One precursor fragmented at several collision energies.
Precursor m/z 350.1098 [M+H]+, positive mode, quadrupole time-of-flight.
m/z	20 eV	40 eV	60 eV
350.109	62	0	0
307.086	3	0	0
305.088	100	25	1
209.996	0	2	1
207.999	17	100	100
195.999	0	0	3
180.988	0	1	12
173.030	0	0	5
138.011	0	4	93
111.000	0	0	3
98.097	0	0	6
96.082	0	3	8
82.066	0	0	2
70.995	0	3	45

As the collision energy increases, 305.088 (C16H18ClN2S+) gives way to 207.999 (C10H7ClNS+) as the dominant ion.
Which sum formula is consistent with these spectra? C17H20ClN3OS
Proposed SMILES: CC1(C(N)=O)CCCCN1Cc1csc(-c2ccc(Cl)cc2)n1
